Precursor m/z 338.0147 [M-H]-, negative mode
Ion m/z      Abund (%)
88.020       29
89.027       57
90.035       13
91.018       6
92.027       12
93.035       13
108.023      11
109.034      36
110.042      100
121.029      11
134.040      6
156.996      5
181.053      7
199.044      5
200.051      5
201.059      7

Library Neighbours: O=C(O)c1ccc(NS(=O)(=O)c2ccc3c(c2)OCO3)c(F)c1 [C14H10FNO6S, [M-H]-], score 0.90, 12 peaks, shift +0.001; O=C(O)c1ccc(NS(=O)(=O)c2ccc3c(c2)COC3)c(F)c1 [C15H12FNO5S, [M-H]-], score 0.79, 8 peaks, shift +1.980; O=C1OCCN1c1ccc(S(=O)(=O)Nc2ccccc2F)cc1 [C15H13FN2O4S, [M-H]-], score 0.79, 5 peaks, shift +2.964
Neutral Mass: 339.0213
Formula: C14H10FNO6S
Rdbe: 10
Smiles: Fc1cc(NS(=O)(=O)c2ccc3c(c2)OCO3)ccc1C(=O)O
Name: 4-(1,3-dioxaindane-5-sulfonamido)-2-fluorobenzoic acid
Instrument: Bruker timsTOF Pro 2
Collision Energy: 60 eV
Ccs: 171.0
